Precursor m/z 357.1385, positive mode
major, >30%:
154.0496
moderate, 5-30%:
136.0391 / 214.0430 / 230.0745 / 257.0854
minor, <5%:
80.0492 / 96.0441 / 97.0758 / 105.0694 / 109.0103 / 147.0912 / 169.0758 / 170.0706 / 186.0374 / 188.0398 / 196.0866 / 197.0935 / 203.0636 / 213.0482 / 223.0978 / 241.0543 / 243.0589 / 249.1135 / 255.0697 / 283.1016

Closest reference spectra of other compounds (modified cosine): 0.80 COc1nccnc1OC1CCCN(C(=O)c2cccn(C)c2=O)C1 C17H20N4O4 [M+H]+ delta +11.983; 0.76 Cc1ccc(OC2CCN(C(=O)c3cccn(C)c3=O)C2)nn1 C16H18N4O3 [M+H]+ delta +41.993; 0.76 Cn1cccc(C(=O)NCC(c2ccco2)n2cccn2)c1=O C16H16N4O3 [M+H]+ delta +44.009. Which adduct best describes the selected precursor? [M+H]+. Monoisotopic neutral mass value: 356.1307. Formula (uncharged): C18H20N4O2S. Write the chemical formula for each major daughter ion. 230.0745 C12H12N3S+; 214.0430 C11H8N3S+; 136.0391 C7H6NO2+. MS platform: Orbitrap ID-X. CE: NCE 60.
